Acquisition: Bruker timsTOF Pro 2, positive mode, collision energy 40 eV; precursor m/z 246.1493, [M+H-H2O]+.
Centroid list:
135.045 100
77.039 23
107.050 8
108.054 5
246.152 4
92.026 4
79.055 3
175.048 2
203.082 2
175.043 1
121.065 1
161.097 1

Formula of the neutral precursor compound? C15H21NO3
Substructures: amide; alcohol; methoxy; benzene ring; piperidine
SMILES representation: COc1ccc(C(=O)N2CCCCC2C(C)O)cc1
